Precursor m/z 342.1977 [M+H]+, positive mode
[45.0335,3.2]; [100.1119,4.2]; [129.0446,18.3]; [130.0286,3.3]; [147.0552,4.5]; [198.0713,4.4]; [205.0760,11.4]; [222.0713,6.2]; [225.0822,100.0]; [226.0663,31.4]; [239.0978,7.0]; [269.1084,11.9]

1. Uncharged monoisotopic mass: 341.1903
2. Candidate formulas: C20H24FN3O (+0.2 ppm), C22H28ClN (-1.8 ppm), C17H25F2N3O2 (-3.1 ppm), C23H23N3 (+3.6 ppm), C18H29FNO2P (-4.6 ppm); 15 CHNOPSFCl formulas within 5 ppm
3. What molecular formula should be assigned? C20H24FN3O
4. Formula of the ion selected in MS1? C20H25FN3O+
5. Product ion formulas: 269.1084 C16H14FN2O+, 239.0978 C15H12FN2+, 226.0663 C14H9FNO+, 225.0822 C14H10FN2+, 222.0713 C15H9FN+, 205.0760 C14H9N2+, 147.0552 C8H7N2O+, 129.0446 C8H5N2+
6. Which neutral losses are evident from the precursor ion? C4H11N (diethylamine) to 269.1084
7. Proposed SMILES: CCN(CC)CCN1C(=O)c2ccccc2NC1c1cccc(F)c1
8. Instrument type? Orbitrap ID-X
9. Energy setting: 60% (normalized)
